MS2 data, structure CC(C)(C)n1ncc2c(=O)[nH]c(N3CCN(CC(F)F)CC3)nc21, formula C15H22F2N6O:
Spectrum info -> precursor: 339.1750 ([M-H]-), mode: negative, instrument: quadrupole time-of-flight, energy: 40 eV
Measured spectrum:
over 30%:
174.0423 / 176.0579 / 230.1049 / 232.1201 / 283.1123 / 339.1746
5 to 30%:
189.0656 / 190.0730 / 202.0739 / 246.1359 / 258.1357
CCS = 185.7
